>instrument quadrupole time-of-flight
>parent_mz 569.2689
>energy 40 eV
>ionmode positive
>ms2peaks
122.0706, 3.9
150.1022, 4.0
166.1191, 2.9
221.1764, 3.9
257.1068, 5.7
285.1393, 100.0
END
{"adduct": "[2M+H]+", "formula": "C12H20N4O2S", "smiles": "C=CCCS(=O)(=O)NCc1nnc(C2CCC2)n1C"}
